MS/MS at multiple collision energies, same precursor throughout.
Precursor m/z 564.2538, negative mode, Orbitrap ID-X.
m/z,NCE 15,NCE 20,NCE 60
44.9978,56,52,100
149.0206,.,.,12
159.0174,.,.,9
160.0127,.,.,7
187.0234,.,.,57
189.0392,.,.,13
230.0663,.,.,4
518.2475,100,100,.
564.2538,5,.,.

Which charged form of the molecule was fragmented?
[M+HCOO]-
For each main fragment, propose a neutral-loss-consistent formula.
518.2475 C25H31F3N7O2-; 189.0392 C6H4F3N4-; 187.0234 C6H2F3N4-
MolecularFormula:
C25H32F3N7O2
Propose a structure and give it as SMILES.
CC(=O)N1CCN(CCOc2ccc(C3CCN(C4=Nn5c(nnc5C(F)(F)F)CC4)CC3)cc2)CC1
